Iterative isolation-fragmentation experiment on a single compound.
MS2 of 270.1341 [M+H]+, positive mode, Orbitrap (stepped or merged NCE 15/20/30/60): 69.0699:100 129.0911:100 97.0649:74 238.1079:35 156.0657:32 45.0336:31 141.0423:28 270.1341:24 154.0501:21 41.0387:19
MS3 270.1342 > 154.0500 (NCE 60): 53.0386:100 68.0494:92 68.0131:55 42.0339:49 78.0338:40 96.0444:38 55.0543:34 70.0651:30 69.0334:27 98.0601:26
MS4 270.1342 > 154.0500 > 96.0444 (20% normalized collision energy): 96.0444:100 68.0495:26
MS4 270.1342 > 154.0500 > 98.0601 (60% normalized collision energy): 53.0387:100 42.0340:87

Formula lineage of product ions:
C13H20NO5+ -(C6H12O2)-> C7H8NO3+ -(C2H2O2)-> C5H6NO+
C13H20NO5+ -(C6H12O2)-> C7H8NO3+ -(C2O2)-> C5H8NO+
formula	C13H19NO5
class	Organoheterocyclic compounds > Pyridines and derivatives > Hydropyridines
smiles	COC(O)(CC(C)C)C1Oc2cc(C)[nH]c(=O)c2O1
